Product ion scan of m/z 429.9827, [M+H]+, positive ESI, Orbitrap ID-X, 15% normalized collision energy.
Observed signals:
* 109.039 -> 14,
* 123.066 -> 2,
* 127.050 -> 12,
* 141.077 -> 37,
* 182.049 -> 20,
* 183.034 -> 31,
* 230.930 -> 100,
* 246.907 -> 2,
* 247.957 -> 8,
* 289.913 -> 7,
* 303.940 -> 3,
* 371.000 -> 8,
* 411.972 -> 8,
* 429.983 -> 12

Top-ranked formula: C13H12IN5O2S. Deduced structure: Cc1cc(C(=O)NNC(=S)NC(=O)c2ccccc2I)n[nH]1.
